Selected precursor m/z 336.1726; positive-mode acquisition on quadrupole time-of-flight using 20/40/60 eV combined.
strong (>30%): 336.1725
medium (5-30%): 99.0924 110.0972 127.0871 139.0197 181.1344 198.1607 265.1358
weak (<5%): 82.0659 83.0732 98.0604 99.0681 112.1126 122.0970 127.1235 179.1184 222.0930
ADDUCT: [M+H]+
FORMULA: C17H22FN3O3
FRAGMENTS: 265.1358 C14H18FN2O2+; 198.1607 C10H20N3O+; 139.0197 C7H4FO2+; 127.0871 C6H11N2O+; 110.0972 C7H12N+; 99.0924 C5H11N2+
RDBE: 8
SMILES: CN1CCC(N2CCC(NC(=O)c3c(O)cccc3F)CC2)C1=O
